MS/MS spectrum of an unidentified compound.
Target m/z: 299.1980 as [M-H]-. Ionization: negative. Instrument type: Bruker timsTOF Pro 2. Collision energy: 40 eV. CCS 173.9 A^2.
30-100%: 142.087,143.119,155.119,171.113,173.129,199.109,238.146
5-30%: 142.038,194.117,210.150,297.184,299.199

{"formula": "C15H28N2O4", "smiles": "CC(C)CC(NC(=O)C1OC(C)CC1C)C(=O)NCCO"}
